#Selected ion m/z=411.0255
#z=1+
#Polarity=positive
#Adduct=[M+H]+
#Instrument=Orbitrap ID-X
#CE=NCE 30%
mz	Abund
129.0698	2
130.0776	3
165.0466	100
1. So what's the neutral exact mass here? 410.0178
2. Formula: C19H17Cl3N2S
3. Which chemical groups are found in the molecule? thioether, benzene ring, imidazole, aryl chloride
4. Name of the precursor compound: Butoconazole
5. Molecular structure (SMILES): Clc1ccc(CCC(Cn2ccnc2)Sc2c(Cl)cccc2Cl)cc1
